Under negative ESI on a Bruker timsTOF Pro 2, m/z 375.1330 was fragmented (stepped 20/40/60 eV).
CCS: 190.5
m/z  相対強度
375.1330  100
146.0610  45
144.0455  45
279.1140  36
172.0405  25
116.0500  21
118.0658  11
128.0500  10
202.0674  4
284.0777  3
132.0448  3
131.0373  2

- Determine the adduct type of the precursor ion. [M-H]-
- Possible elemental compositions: C20H19F3N2O2 (+1.1 ppm), C12H26FN2O8P (-2.1 ppm), C15H20N8O2S (-7.2 ppm); 112 CHNOPSFCl formulas within 10 ppm
- State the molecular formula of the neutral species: C20H19F3N2O2
- Peak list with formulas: 279.1140 C17H15N2O2-; 146.0610 C9H8NO-; 144.0455 C9H6NO-
- Total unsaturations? 11
- Structure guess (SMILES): O=C1Nc2ccccc2C1CC(=O)N(CCC(F)(F)F)Cc1ccccc1
